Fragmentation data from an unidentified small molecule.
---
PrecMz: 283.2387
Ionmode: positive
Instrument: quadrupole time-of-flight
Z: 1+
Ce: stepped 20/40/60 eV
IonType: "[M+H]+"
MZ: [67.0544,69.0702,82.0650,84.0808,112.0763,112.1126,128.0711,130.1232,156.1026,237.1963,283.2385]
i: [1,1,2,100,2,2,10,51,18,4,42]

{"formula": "C16H30N2O2", "smiles": "C1CC(OCC)CN(C(=O)NCC2CCCC(C)C2)C1"}
